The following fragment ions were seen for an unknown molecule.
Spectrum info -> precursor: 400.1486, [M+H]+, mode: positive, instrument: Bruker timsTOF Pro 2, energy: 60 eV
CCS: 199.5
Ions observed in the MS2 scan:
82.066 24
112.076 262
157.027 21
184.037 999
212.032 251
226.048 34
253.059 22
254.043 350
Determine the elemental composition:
C18H20F3N3O4
What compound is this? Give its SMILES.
Cc1oc(-c2cccc(C(F)(F)F)c2)nc1C(=O)NCC1(CO)COCCN1
What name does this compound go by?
N-{[3-(hydroxymethyl)morpholin-3-yl]methyl}-5-methyl-2-[3-(trifluoromethyl)phenyl]-1,3-oxazole-4-carboxamide
